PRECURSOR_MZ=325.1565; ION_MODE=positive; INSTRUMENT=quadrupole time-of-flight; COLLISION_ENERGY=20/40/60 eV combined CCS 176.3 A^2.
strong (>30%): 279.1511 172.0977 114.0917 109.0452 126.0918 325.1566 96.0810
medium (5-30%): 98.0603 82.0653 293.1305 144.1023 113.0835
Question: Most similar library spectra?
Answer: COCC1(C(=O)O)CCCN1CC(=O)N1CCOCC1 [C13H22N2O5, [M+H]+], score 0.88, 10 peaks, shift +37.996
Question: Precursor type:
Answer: [M+H]+
Question: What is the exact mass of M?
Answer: 324.1485
Question: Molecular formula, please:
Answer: C16H21FN2O4
Question: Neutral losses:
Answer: CH2O2 (formic acid (or H2O + CO)) to 279.1511
Question: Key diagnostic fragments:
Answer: 109.0452 = fluorobenzyl
Question: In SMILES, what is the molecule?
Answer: COCC1(C(=O)O)CCCN1CC(=O)NCc1ccc(F)cc1
